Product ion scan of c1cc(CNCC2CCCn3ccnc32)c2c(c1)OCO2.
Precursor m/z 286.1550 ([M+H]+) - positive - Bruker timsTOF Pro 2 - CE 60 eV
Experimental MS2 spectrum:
135.044:97.3 C8H7O2+ / 123.092:30.3 C7H11N2+ / 121.076:11.6 C7H9N2+ / 119.060:2.9 C7H7N2+ / 108.068:2.7 C6H8N2+ / 107.060:2.9 C6H7N2+ / 105.034:33.5 C7H5O+ / 95.061:2.3 C5H7N2+ / 93.033:2.0 C6H5O+ / 82.052:14.4 C4H6N2+ / 81.045:21.3 C4H5N2+ / 79.054:28.3 C6H7+ / 77.039:100.0 C6H5+
Ion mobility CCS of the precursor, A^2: 162.9
